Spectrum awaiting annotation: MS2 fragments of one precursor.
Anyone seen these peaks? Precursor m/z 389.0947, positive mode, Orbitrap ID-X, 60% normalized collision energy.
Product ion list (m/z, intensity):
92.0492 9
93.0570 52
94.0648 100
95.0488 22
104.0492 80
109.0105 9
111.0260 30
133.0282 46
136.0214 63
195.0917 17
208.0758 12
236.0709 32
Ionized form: [M+H]+
Neutral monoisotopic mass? 388.0882
Molecular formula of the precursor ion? C22H17N2O3S+
Which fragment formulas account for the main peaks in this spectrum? 136.0214 C7H6NS+, 104.0492 C7H6N+, 94.0648 C6H8N+
Suggest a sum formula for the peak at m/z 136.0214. C7H6NS+
Which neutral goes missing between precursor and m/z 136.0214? C15H11NO3
What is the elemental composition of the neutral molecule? C22H16N2O3S
Calc. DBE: 16
Substructures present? ketone; alcohol; aniline nitrogen; benzene ring
Best-matching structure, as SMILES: O=C1c2ccccc2C2(O)N(c3ccccc3)C(=S)N(c3ccccc3)C12O
